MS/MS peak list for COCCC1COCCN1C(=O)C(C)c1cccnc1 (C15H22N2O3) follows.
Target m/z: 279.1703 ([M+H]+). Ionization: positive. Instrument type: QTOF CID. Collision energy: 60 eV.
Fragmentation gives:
106.0655 / 100.0 (C7H8N+) | 78.0347 / 17.5 (C5H4N+) | 79.0420 / 12.1 (C5H5N+) | 77.0393 / 11.2 (C6H5+) | 79.0547 / 5.5 (C6H7+) | 86.0606 / 3.5 (C4H8NO+) | 134.0604 / 3.4 (C8H8NO+) | 80.0494 / 3.0 (C5H6N+)
